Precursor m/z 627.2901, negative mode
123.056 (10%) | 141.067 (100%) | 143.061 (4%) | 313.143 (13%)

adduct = [2M-H]-
formula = C15H18N6O2
rdbe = 10
smiles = CC(NC(=O)C1CCCC(=O)N1)c1ccc(-c2nn[nH]n2)cc1
name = 6-oxo-N-{1-[4-(2H-1,2,3,4-tetrazol-5-yl)phenyl]ethyl}piperidine-2-carboxamide
instrument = Bruker timsTOF Pro 2
collision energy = 60 eV
ccs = 241.4
